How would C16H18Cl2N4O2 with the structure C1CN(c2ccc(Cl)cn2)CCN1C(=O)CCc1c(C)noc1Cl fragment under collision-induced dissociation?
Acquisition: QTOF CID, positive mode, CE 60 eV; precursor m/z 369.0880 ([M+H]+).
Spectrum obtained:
75.996[143] C2H3ClN+; 102.011[54] C4H5ClN+; 111.996[354] C5H3ClN+; 119.061[71] C7H7N2+; 128.027[61] C6H7ClN+; 129.023[56] C5H6ClN2+; 130.006[100] C5H5ClNO+; 138.011[24] C7H5ClN+; 139.007[24]; 141.023[35]; 153.022[109] C7H6ClN2+; 155.038[999]; 165.023[25]; 166.030[43]; 181.054[123] C9H10ClN2+; 182.052[28]
CCS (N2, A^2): 172.9
